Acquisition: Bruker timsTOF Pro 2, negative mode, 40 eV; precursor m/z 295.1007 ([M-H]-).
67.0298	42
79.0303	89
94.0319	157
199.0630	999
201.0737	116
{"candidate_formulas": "C16H13FN4O (+2.2 ppm), C8H17FN6O3S (+4.4 ppm), C8H17F5N4S (-4.8 ppm), C19H12N4 (+6.0 ppm), C9H10F2N10 (+7.4 ppm); 35 CHNOPSFCl formulas within 10 ppm", "formula": "C16H13FN4O", "smiles": "Fc1ccc(Oc2ccc(NCc3cncnc3)nc2)cc1"}
